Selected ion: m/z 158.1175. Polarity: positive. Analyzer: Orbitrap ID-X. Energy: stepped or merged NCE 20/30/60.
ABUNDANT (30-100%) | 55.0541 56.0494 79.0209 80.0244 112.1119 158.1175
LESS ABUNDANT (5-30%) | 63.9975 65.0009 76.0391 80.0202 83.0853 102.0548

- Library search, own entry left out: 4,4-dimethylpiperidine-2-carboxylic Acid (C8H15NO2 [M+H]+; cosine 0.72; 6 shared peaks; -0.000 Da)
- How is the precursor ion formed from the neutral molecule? [M+H]+
- Uncharged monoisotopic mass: 157.1103
- Empirical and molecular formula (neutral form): C8H15NO2
- Fragmentation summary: 112.1119 C7H14N+; 102.0548 C4H8NO2+; 83.0853 C6H11+; 76.0391 C2H6NO2+; 56.0494 C3H6N+; 55.0541 C4H7+
- Annotated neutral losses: CH2O2 (formic acid (or H2O + CO)) to 112.1119, C2H5NO2 (glycine) to 83.0853
- rdbe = 2
- Assigned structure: N1(CC(=O)O)C(C)CCC1C
